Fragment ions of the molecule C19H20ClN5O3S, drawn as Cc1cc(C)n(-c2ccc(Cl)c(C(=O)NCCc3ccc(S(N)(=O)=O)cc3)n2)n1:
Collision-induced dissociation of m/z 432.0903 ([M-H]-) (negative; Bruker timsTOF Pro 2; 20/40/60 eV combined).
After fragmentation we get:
<peaks>
225.034 (100) C9H9N2O3S-
432.091 (99) C19H19ClN5O3S-
170.029 (26) C7H8NO2S-
78.974 (15) HNO2S-
154.010 (8)
182.028 (7) C8H8NO2S-
169.020 (5)
118.066 (2) C8H8N-
79.982 (2) H2NO2S-
</peaks>
CCS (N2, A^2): 200.0
